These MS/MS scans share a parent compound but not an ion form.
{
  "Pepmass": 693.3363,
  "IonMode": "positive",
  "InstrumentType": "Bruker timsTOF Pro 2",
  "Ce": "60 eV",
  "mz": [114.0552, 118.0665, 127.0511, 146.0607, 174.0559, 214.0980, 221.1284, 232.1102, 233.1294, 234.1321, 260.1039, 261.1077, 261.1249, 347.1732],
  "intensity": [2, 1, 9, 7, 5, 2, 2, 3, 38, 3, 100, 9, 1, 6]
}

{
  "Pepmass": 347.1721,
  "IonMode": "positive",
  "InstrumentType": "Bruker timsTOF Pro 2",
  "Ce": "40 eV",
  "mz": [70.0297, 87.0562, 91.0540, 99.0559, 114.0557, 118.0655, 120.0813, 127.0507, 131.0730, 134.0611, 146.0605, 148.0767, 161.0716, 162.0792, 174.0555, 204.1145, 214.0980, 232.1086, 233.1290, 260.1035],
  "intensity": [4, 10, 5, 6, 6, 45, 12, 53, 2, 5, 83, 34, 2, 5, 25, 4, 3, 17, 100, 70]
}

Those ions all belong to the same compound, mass 346.1645 from 693.3363 as [2M+H]+; 346.1648 from 347.1721 as [M+H]+.
FORMULA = C17H22N4O4
FRAGMENTS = from the [2M+H]+ precursor, 260.1039 C13H14N3O3+, 233.1294 C13H17N2O2+, 174.0559 C10H8NO2+, 146.0607 C9H8NO+, 127.0511 C5H7N2O2+
SMILES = C(=O)(c1ccc(C)c(NCC(=O)N2CCNC2=O)c1)N1CCOCC1
NAME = 1-(2-{[2-methyl-5-(morpholine-4-carbonyl)phenyl]amino}acetyl)imidazolidin-2-one
